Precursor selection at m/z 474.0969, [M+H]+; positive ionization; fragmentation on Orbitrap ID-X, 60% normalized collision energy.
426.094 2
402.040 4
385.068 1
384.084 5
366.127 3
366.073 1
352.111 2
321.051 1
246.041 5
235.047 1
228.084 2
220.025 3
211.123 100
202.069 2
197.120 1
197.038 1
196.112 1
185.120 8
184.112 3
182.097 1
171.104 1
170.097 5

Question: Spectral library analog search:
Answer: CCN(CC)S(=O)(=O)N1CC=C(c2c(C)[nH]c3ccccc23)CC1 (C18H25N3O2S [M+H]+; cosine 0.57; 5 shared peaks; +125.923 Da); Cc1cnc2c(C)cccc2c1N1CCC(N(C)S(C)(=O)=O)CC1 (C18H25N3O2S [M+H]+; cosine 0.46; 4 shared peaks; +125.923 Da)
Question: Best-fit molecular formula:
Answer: C22H23N3O3S3
Question: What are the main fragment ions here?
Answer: 402.040 C18H16N3O2S3+; 246.041 C13H12NS2+
Question: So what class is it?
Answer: Benzenoids > Benzene and substituted derivatives > Benzenesulfonamides
Question: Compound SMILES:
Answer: CC(=O)NS(=O)(=O)c1ccc(N=c2ssc3c2-c2cc(C)ccc2N(C)C3(C)C)cc1
